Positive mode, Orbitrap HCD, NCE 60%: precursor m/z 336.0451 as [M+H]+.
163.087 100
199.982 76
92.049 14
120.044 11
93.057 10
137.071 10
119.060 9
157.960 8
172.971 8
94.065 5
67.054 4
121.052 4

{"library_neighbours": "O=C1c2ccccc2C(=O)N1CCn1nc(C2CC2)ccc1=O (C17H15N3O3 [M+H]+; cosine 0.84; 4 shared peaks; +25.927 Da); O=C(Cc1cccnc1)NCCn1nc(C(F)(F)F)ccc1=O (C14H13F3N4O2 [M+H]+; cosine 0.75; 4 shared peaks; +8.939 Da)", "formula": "C13H14BrN5O", "fragments": "199.982 C6H7BrN3+; 163.087 C9H11N2O+; 137.071 C7H9N2O+; 120.044 C7H6NO+; 119.060 C7H7N2+", "smiles": "n1(CCNc2ncc(Br)cn2)cnc(C2CC2)cc1=O"}
